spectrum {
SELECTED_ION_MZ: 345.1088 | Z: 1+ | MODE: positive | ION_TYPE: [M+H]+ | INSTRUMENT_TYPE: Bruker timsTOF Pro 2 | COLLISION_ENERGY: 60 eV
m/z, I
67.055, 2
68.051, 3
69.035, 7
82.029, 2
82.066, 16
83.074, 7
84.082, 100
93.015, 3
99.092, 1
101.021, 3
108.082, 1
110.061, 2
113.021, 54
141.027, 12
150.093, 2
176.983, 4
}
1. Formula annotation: C15H18F2N2O3S
2. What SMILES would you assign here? C1CC1C(=O)N1CCC(NS(=O)(=O)c2cccc(F)c2F)CC1
